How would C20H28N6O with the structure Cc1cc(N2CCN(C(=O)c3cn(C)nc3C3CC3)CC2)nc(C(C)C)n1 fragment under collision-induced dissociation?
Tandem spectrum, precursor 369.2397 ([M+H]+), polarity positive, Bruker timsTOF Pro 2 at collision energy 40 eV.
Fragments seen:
+++ (>30%): 121.077 [C7H9N2+] 149.072 [C8H9N2O+] 218.130 [C12H16N3O+] 369.241 [C20H29N6O+]. ++ (5-30%): 178.135 [C10H16N3+] 221.177 [C12H21N4+]. + (<5%): 80.050 [C5H6N+] 94.066 147.093 [C9H11N2+] 176.083 [C9H10N3O+] 217.146 [C12H17N4+] 219.161 [C12H19N4+].
Ion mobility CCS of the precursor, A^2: 195.3
